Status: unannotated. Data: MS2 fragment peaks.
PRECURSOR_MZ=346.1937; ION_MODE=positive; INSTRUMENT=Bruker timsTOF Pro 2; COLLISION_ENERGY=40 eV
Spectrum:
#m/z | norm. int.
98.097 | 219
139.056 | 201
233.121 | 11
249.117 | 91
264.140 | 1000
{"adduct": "[M+H]+", "formula": "C19H24FN3O2", "smiles": "COc1ccc(CC(=O)N2CCCCC2Cn2cc(C)cn2)cc1F"}
